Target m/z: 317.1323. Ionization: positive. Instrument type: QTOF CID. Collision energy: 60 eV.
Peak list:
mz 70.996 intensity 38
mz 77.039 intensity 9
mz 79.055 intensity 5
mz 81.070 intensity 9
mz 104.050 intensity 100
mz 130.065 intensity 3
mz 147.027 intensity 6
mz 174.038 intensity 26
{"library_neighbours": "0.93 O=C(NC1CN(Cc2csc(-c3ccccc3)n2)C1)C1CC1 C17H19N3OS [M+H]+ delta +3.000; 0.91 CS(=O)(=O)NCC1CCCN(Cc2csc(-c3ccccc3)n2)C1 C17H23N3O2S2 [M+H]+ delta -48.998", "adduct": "[M+H]+", "formula": "C17H20N2O2S", "fragments": "174.038 C10H8NS+; 104.050 C7H6N+; 81.070 C6H9+; 79.055 C6H7+; 77.039 C6H5+", "smiles": "O=C(O)C1CCCCC1NCc1csc(-c2ccccc2)n1"}
